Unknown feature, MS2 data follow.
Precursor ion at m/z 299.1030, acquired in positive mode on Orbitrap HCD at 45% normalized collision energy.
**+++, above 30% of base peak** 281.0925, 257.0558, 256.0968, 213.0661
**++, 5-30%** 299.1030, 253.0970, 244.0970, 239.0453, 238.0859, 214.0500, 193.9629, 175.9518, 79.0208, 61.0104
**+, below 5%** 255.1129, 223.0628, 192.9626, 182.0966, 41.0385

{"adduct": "[M+H]+", "fragments": "281.0925 C16H13N2O3+; 257.0558 C13H9N2O4+; 256.0968 C15H14NO3+; 253.0970 C15H13N2O2+; 239.0453 C13H7N2O3+; 238.0859 C15H12NO2+; 214.0500 C12H8NO3+; 213.0661 C12H9N2O2+", "neutral_losses": "H2O (water) to 281.0925; C3H6 (propene) to 257.0558; CH2O2 (formic acid (or H2O + CO)) to 253.0970", "formula": "C16H14N2O4", "rdbe": "11", "class": "1-benzopyrans", "groups": "carboxylic acid; benzene ring; pyridine", "name": "amlexanox", "smiles": "C(C)(C)c1ccc2oc3nc(N)c(C(=O)O)cc3c(=O)c2c1"}
